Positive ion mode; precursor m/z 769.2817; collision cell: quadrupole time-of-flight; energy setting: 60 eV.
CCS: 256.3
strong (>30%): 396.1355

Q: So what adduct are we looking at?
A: [2M+Na]+
Q: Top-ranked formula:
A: C19H23N3O3S
Q: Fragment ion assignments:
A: 396.1355 C19H23N3NaO3S+
